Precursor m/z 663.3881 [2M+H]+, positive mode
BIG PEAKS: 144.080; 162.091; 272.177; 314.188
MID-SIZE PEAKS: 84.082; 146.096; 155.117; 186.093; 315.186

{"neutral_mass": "331.1896", "formula": "C18H25N3O3", "groups": "amide; alcohol; aniline nitrogen; benzene ring; piperidine", "smiles": "CC(=O)NC1CCCN(C(=O)CN2CCc3ccc(CO)cc32)C1", "instrument": "Bruker timsTOF Pro 2", "collision_energy": "60 eV", "ccs": "242.4"}
